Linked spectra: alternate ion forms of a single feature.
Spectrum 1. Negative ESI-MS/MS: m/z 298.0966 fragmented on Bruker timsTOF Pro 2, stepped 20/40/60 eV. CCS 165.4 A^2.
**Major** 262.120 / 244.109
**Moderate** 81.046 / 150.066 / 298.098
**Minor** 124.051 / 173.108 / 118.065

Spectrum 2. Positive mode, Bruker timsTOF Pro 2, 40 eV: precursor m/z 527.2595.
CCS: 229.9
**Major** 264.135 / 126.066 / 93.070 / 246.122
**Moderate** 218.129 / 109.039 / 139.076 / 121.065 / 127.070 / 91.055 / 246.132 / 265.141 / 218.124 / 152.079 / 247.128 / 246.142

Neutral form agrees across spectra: 263.1272 from 298.0966 as [M+Cl]-, 263.1261 from 527.2595 as [2M+H]+.
MolecularFormula: C13H17N3O3
Assign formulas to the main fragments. from the [M+Cl]- precursor, 262.120 C13H16N3O3-; 244.109 C13H14N3O2-; 150.066 C7H8N3O-; 124.051 C5H6N3O-; 81.046 C4H5N2-
Putative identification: rac-(1R,5R,6S)-6-(4-methyl-1H-pyrazole-3-amido)bicyclo[3.2.0]heptane-3-carboxylic acid
Enter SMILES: Cc1c[nH]nc1C(=O)NC1CC2CC(C(=O)O)CC21
